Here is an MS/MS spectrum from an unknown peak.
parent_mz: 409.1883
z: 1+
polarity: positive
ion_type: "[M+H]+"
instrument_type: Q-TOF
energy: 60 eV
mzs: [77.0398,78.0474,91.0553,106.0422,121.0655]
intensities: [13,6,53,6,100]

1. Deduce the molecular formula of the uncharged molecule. C22H24N4O4
2. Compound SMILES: CCCc1nc2c3cc(OC)c(OC)cc3n(Cc3cccc(OC)c3)c(=O)n2n1
